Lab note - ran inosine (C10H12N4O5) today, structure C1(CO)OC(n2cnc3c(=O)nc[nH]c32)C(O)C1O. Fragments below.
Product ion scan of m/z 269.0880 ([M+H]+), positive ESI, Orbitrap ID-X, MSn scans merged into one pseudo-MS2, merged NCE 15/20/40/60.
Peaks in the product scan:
> 30 %: 137.0457 [C5H5N4O+] | 5–30 %: 55.0290 65.0133 82.0398 94.0398 110.0347 119.0351 [C5H3N4+] | ≤ 5 %: 67.0289 92.0242
